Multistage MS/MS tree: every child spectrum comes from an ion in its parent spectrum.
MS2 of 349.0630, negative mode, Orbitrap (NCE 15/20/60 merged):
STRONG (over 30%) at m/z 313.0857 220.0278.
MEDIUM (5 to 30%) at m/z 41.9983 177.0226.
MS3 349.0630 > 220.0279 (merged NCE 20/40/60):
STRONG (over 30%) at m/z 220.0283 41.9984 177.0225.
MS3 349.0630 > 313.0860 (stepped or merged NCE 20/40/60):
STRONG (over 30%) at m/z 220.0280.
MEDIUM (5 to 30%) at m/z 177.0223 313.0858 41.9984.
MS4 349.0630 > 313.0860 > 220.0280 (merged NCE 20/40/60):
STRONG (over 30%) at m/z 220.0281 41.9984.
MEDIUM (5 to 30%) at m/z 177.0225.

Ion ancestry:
C16H15Cl2N4O- -(C6H8ClN)-> C10H7ClN3O-
C16H15Cl2N4O- -(ClH)-> C16H14ClN4O- -(C6H7N)-> C10H7ClN3O-
The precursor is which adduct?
[M+Cl]-
Q: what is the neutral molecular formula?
C16H15ClN4O
Putative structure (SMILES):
c1cc[nH]c1C(C)NC(=O)c1cn[nH]c1-c1cccc(Cl)c1
